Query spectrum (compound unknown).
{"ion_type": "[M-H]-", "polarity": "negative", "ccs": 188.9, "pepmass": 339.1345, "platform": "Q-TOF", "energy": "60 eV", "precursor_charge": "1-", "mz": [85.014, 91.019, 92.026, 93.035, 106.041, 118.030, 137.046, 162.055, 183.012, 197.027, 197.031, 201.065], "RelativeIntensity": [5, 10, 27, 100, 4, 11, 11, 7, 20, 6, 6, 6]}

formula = C19H20N2O4
smiles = O=C(NC(CO)Cc1ccccc1)c1ccc2c(c1)C(=O)NCCO2
